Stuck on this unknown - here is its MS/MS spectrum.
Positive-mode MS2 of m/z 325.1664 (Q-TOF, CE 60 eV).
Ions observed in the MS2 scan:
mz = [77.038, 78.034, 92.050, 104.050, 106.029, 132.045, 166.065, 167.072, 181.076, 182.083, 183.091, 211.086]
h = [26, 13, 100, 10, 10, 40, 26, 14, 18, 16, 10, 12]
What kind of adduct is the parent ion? [M+H]+
Chemical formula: C18H20N4O2
Structural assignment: CN1CCC(NC(=O)c2ccccc2NCc2cccnc2)C1=O
